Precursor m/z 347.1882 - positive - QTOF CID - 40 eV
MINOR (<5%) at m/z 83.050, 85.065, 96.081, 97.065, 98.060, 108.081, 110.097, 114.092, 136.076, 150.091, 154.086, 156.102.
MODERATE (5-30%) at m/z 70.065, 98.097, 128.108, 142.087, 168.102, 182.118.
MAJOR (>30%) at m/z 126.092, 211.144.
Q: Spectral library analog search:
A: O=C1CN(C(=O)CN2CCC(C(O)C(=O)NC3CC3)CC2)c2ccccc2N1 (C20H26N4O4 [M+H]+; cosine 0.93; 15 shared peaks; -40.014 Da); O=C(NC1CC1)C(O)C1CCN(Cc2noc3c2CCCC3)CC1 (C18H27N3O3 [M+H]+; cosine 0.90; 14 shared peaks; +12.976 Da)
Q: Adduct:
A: [M+H]+
Q: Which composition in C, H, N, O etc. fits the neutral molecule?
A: C18H23FN4O2
Q: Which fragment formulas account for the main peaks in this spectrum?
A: 211.144 C11H19N2O2+, 168.102 C9H14NO2+, 126.092 C7H12NO+
Q: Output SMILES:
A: O=C(NC1CC1)C(O)C1CCN(Cc2nc3c(F)cccc3[nH]2)CC1
Q: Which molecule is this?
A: N-cyclopropyl-2-{1-[(4-fluoro-1H-1,3-benzodiazol-2-yl)methyl]piperidin-4-yl}-2-hydroxyacetamide
